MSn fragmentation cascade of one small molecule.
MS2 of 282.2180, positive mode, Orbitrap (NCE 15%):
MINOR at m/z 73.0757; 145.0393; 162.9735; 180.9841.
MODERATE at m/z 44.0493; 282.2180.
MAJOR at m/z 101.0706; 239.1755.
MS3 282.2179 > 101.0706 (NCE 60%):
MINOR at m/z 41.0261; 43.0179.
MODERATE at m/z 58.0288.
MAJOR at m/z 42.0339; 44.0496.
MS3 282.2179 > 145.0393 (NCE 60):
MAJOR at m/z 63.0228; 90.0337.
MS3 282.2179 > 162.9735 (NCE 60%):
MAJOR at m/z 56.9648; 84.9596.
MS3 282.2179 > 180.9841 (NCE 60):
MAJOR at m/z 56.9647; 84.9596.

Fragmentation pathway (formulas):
C15H28N3O2+ -(C11H19NO)-> C4H9N2O+
{"adduct": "[M+H]+", "formula": "C15H27N3O2", "smiles": "CCCC1CCCCC1CNC(=O)N1CC(=O)N(C)C1"}
